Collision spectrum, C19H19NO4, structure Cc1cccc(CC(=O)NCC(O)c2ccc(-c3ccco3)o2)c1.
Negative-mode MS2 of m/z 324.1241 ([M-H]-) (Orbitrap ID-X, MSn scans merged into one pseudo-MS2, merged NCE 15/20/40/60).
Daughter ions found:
190.087 100 C11H12NO2-
84.009 93 C3H2NO2-
105.071 83 C8H9-
41.998 31 CNO-
131.050 20 C9H7O-
172.077 12 C11H10NO-
324.125 12 C19H18NO4-
79.019 9 C5H3O-
